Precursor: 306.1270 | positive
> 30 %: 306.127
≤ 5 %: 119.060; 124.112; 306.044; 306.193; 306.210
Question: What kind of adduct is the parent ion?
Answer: [M+H]+
Question: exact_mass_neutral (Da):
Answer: 305.1198
Question: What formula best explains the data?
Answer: C15H19N3O2S
Question: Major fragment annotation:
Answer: 119.060 C7H7N2+
Question: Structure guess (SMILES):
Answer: O=S(=O)(c1cnc2ccccn12)N1CCCC(C2CC2)C1
Question: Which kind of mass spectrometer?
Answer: Orbitrap ID-X
Question: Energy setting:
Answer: NCE 20%
